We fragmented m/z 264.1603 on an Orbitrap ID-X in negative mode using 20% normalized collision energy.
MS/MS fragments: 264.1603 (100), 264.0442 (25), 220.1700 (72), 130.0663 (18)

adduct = [M-H]-
formula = C15H23NO3
smiles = CC(C)(C)CC1CCCN1Cc1ccoc1C(=O)O
